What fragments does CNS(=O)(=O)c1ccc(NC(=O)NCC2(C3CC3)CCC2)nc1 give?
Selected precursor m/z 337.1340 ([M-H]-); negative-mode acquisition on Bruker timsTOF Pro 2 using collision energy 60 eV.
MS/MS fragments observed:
92.038 648 C5H4N2-
93.045 999 C5H5N2-
107.049 87 C7H7O-
108.032 143
120.057 120 C6H6N3-
155.998 49
186.029 42
186.035 49
CCS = 197.7
